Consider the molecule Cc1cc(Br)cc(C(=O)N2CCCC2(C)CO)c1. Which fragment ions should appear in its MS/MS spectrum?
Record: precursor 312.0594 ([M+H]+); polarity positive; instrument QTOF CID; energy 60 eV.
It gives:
+++ [above 30% of base peak]: 168.966 [C7H6Br+], 90.047 [C7H6+], 89.039 [C7H5+] | ++ [5-30%]: 196.960 [C8H6BrO+] | + [below 5%]: 81.070 [C6H9+], 79.054 [C6H7+]
